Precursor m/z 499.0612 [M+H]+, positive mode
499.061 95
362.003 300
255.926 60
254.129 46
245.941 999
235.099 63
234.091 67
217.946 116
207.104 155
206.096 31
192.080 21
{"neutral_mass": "498.0553", "formula": "C22H19IN4O2", "name": "N-(2-(2,4-dimethylphenyl)-6-iodo-4-oxo-1,4-dihydro-3(2H)-quinazolinyl)isonicotinamide", "smiles": "C1(=O)c2cc(I)ccc2NC(c2ccc(C)cc2C)N1NC(=O)c1ccncc1", "instrument": "Orbitrap ID-X", "collision_energy": "merged NCE 20/30/60"}
